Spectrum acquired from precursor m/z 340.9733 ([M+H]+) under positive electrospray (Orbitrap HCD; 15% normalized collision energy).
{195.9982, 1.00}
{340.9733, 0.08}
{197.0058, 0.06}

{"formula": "C14H10Cl2N2S2", "precursor_ion": "C14H11Cl2N2S2+", "fragments": "197.0058 C9H8ClNS+; 195.9982 C9H7ClNS+", "smiles": "Clc1ccc(SCC#CCSc2ccc(Cl)cn2)nc1"}
